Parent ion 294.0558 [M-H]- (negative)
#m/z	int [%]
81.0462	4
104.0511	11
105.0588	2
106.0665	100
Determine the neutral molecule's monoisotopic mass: 295.0627
Chemical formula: C12H13N3O4S
Main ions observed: 106.0665 C7H8N-, 104.0511 C7H6N-, 81.0462 C4H5N2-
Proposed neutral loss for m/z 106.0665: C5H4N2O4S
Double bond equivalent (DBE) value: 8
Please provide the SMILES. Cc1ccc(NS(=O)(=O)c2ccn(C)n2)cc1C(=O)O
Instrument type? Bruker timsTOF Pro 2
Which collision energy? 60 eV
Collision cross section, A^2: 159.2
